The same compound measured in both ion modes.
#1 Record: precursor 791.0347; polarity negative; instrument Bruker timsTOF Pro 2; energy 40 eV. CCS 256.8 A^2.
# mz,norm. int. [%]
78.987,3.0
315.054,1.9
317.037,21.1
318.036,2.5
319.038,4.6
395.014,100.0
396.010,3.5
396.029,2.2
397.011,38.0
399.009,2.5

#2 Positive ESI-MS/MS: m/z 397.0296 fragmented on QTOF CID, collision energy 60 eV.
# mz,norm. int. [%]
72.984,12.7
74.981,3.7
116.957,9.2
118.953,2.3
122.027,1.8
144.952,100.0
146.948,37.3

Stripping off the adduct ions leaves 396.0210 from 791.0347 as [2M-H]-; 396.0223 from 397.0296 as [M+H]+.
Formula: C13H17ClN2O6S2
Fragments: from the [M+H]+ precursor, 144.952 C5H2ClOS+, 116.957 C4H2ClS+
Smiles: CS(=O)(=O)N(CC(=O)O)CC1CN(C(=O)c2ccc(Cl)s2)CCO1
